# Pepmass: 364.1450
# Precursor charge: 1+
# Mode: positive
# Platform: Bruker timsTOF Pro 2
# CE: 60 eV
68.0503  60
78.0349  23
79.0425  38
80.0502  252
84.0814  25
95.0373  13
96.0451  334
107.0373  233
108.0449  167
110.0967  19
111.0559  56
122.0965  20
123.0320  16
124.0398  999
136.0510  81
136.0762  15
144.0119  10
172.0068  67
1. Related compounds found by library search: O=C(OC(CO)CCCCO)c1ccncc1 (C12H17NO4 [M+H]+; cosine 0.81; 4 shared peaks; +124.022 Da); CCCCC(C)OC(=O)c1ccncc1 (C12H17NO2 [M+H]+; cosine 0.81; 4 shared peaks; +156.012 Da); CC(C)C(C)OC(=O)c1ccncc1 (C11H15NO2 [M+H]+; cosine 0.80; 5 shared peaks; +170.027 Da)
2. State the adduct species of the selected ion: [M+H]+
3. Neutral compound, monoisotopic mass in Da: 363.1365
4. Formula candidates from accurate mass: C11H25NO12 (+0.1 ppm), C16H27ClNO4P (+3.0 ppm), C16H21N5O3S (+3.3 ppm), C11H26ClN3O8 (-8.6 ppm), C15H26Cl2F3NO (+9.3 ppm); 84 CHNOPSFCl formulas within 10 ppm
5. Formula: C16H21N5O3S
6. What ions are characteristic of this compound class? 84.0814 = tetrahydropyridinium (piperidine type)
7. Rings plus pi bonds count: 9
8. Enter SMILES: Cc1nnccc1NC(=O)c1cc(S(=O)(=O)N2CCCCC2)cn1C
